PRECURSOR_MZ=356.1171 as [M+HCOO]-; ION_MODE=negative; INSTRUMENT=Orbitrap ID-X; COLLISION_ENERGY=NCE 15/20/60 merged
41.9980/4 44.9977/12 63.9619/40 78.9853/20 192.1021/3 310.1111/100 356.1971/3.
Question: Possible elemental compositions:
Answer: C15H21NO4S (-0.7 ppm), C10H22ClN5O2S (+2.0 ppm), C8H21N7O2S2 (-2.9 ppm); 17 CHNOPSFCl formulas within 5 ppm
Question: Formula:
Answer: C15H21NO4S
Question: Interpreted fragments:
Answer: 310.1111 C15H20NO4S-; 192.1021 C11H14NO2-; 78.9853 CH3O2S-; 63.9619 O2S-; 41.9980 CNO-
Question: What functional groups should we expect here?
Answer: amide, sulfone, benzene ring
Question: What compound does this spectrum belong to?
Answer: 4-butoxy-N-(1,1-dioxidotetrahydrothiophen-3-yl)benzamide
Question: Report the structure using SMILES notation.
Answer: CCCCOc1ccc(C(=O)NC2CCS(=O)(=O)C2)cc1
